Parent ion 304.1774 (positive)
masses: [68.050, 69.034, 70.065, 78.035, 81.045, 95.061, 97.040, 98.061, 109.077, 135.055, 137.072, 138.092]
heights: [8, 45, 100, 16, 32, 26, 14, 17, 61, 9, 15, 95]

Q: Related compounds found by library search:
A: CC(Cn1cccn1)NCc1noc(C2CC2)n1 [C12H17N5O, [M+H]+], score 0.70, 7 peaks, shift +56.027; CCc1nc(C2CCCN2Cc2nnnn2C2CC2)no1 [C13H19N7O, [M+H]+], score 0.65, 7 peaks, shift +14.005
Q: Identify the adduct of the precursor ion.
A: [M+H]+
Q: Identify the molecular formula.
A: C15H21N5O2
Q: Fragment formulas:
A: 138.092 C8H12NO+, 109.077 C6H9N2+, 70.065 C4H8N+
Q: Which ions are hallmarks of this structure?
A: 70.065 = pyrrolinium (proline/pyrrolidine immonium)
Q: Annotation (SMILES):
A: CCc1nc(C2CCCN2C(=O)CCCn2cccn2)no1
Q: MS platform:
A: Bruker timsTOF Pro 2
Q: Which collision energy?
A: 60 eV
Q: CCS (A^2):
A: 170.3
